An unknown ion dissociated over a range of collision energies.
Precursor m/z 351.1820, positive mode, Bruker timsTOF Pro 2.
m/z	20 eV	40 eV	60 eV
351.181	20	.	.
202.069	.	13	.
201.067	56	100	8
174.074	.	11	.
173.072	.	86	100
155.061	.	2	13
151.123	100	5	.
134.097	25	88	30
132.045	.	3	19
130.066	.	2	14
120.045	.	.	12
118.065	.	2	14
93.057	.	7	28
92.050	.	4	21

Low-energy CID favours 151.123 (C9H15N2+), whereas high-energy CID favours 173.072 (C10H9N2O+).
Give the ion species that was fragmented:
[M+H]+
Major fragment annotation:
201.067 C11H9N2O2+; 173.072 C10H9N2O+; 155.061 C10H7N2+; 151.123 C9H15N2+; 134.097 C9H12N+; 132.045 C8H6NO+; 130.066 C9H8N+; 120.045 C7H6NO+
Give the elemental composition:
C20H22N4O2
Structure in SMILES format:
CCCC(NC(=O)CCc1nc2ccccc2c(=O)[nH]1)c1ccccn1
